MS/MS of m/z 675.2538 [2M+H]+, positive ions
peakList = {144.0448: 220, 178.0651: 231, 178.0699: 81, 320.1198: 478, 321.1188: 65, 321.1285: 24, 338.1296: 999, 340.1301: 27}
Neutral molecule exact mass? 337.1227. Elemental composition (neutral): C19H16FN3O2. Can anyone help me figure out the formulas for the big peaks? 338.1296 C19H17FN3O2+, 320.1198 C19H15FN3O+, 144.0448 C9H6NO+. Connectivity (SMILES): N1(c2ccccc2F)CCC(NC(=O)c2cccc(CC#N)c2)C1=O. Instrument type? Bruker timsTOF Pro 2. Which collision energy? 40 eV. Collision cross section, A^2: 243.8.
